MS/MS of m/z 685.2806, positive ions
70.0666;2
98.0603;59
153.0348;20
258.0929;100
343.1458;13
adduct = [2M+H]+
formula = C19H19FN2O3
fragments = 343.1458 C19H20FN2O3+; 258.0929 C15H13FNO2+; 153.0348 C8H6FO2+; 98.0603 C5H8NO+
groups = amide, lactam, methoxy, benzene ring, aryl fluoride
smiles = COc1cc(C(=O)Nc2ccc(CN3CCCC3=O)cc2)ccc1F
instrument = Bruker timsTOF Pro 2
collision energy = 40 eV
ccs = 249.5
